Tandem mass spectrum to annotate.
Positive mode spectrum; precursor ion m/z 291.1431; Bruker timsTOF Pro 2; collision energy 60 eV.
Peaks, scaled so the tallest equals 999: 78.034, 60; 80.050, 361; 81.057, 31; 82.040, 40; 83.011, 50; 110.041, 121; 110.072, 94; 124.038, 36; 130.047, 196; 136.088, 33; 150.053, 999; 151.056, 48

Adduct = [M+H]+
Formula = C12H17F3N4O
Groups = methoxy, tertiary amine, pyrrolidine, trifluoromethyl
Smiles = COC1CC(c2nc(C3CC3)n[nH]2)N(CC(F)(F)F)C1
